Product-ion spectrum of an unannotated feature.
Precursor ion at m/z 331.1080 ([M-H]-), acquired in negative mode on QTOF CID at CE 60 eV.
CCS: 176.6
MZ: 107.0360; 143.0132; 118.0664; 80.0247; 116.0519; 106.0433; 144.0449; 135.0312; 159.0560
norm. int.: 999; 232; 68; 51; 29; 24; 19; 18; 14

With [M-H]- as the ion type, we get M = 331.1080 + 1.0073 = 332.1153.
The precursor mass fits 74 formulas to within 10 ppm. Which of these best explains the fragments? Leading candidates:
C15H17ClN6O +0.1 ppm, 100%
C12H20N4O5S -0.5 ppm, 100%
C14H17N6O2P +0.7 ppm, 100%
C10H14F2N8O3 -1.3 ppm, 100%
C20H16N2O3 -2.5 ppm, 100%
Coverage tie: C15H17ClN6O and C20H16N2O3. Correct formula C15H17ClN6O, mass error +0.1 ppm, RDBE 10.
Annotated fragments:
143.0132 C4H4ClN4-, loss of C11H12N2O
118.0664 C8H8N-, loss of C7H8ClN5O
107.0360 C4H3N4-, loss of C11H13ClN2O
Cleaved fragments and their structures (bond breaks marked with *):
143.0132 *Nc1ncnc(N)c1Cl
107.0360 *Nc1ncnc(N)c1*
The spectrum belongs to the C15H17ClN6O compound CN1C(=O)CC(CNc2ncnc(N)c2Cl)C1c1ccncc1.
